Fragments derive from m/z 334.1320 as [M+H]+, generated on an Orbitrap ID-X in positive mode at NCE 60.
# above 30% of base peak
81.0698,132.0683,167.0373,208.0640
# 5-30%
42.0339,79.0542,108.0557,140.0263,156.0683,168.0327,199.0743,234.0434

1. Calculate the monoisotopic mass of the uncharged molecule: 333.1244
2. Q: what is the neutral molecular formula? C17H20ClN3O2
3. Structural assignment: Cc1cc(NC(=O)C2CCC(C)(C)O2)n(-c2ccc(Cl)cc2)n1
